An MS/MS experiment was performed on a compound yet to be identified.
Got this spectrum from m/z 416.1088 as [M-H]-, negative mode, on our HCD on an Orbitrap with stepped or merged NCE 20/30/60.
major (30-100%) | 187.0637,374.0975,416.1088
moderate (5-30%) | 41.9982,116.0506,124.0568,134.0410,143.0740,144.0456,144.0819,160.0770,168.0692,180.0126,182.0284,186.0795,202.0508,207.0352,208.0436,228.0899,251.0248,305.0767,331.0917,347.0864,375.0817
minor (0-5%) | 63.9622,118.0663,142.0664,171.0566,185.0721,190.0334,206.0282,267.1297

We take [M-H]-, so the intact neutral weighs 416.1088 + 1.0073 = 417.1161 Da.
Elemental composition C20H20FN3O4S (+0.5 ppm, RDBE 12), picked from 98 formulas within 5 ppm.
Given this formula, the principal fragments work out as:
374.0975 C18H17FN3O3S-, loss of ketene (C2H2O)
331.0917 C17H16FN2O2S-, loss of C3H3NO2
228.0899 C13H12N2O2-, loss of C7H7FNO2S
208.0436 C10H10NO2S-, loss of C10H9FN2O2
206.0282 C10H8NO2S-, loss of C10H11FN2O2
144.0819 C10H10N-, loss of C10H9FN2O4S
143.0740 C10H9N-, loss of C10H10FN2O4S
124.0568 C7H7FN-, loss of C13H12N2O4S
41.9982 CNO-, loss of C19H19FN2O3S; cyanate
Pieces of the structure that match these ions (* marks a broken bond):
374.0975 *Nc1onc(C)c1-c1ccc(C)c(S(=O)(=O)Nc2ccc(F)cc2C)c1
228.0899 *c1cc(-c2c(C)noc2NC(C)=O)ccc1C
124.0568 *Nc1ccc(F)cc1C
Answer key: N-(4-{3-[(4-FLUORO-2-METHYLPHENYL)SULFAMOYL]-4-METHYLPHENYL}-3-METHYL-1,2-OXAZOL-5-YL)ACETAMIDE (C20H20FN3O4S); SMILES c1(S(=O)(=O)Nc2ccc(F)cc2C)cc(-c2c(C)noc2NC(C)=O)ccc1C
Heads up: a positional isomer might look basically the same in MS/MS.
